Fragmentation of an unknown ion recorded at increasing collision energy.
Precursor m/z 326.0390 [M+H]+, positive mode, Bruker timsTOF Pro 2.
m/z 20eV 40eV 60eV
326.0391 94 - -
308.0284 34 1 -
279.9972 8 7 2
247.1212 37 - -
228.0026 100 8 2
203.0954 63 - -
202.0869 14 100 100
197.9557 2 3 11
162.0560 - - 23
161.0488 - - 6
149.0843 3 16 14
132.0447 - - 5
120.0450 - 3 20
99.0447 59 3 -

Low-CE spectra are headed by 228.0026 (C9H11BrNO+); high-CE spectra are headed by 202.0869 (C12H12NO2+).
{"formula": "C14H16BrNO3", "smiles": "CC1CN(C(=O)C2CCOC2)c2cc(Br)ccc2O1"}
